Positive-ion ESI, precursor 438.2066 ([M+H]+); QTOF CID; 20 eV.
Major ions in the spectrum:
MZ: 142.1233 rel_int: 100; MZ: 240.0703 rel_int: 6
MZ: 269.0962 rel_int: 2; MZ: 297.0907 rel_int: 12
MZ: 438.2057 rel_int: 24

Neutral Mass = 437.1984
Precursor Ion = C21H32N3O5S+
Fragments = 297.0907 C13H17N2O4S+; 240.0703 C11H14NO3S+; 142.1233 C8H16NO+
Formula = C21H31N3O5S
Rdbe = 8
Groups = amide, sulfonamide, benzene ring, piperidine
Smiles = CCN(CC)S(=O)(=O)c1cccc(C(=O)NCC(=O)N2CCCC3COCCC32)c1
